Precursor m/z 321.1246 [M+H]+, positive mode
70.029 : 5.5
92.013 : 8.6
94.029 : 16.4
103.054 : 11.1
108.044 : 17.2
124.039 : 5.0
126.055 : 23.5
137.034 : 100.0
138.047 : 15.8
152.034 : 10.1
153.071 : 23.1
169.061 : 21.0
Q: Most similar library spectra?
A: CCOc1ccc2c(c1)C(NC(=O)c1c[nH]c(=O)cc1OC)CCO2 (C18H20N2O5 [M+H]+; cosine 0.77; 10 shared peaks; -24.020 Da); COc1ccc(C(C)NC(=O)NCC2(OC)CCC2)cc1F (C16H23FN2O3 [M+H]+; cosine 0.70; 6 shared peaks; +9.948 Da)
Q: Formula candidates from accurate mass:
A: C16H17FN2O4 (+0.3 ppm), C18H21ClO3 (-1.9 ppm), C8H21FN4O6S (+2.3 ppm), C14H22FO5P (-4.9 ppm); 30 CHNOPSFCl formulas within 5 ppm
Q: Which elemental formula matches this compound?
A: C16H17FN2O4
Q: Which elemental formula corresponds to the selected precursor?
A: C16H18FN2O4+
Q: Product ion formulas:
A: 169.061 C7H9N2O3+; 153.071 C9H10FO+; 137.034 C6H5N2O2+; 126.055 C6H8NO2+; 108.044 C6H6NO+
Q: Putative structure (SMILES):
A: COc1ccc(C(C)NC(=O)c2c[nH]c(=O)cc2OC)cc1F
Q: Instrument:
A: Orbitrap ID-X
Q: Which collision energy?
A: NCE 60
